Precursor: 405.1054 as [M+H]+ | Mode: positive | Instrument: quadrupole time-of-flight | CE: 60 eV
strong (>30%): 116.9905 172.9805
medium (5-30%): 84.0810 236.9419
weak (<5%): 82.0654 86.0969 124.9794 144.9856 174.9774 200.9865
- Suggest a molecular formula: C17H22ClFN2O4S
- Which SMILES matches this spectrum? O=C(O)c1cc(S(=O)(=O)N2CCC(N3CCCCC3)CC2)cc(F)c1Cl
